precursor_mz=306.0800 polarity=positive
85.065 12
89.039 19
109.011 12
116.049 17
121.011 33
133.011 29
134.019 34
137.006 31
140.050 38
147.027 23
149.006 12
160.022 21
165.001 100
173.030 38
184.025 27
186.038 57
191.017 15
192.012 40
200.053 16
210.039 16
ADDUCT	[M+H]+
CANDIDATE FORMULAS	C15H15NO4S (+1.8 ppm), C12H13F2NO6 (+5.3 ppm), C12H19NO4S2 (-9.3 ppm); 52 CHNOPSFCl formulas within 10 ppm
FORMULA	C15H15NO4S
FRAGMENTS	192.012 C9H6NO2S+, 186.038 C11H8NS+, 173.030 C10H7NS+, 134.019 C8H6S+, 133.011 C8H5S+
SMILES	N(C(=O)C1(OC)CCC1)c1ccc2sc(C(=O)O)cc2c1
INSTRUMENT	Bruker timsTOF Pro 2
COLLISION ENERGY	60 eV
CCS	172.9
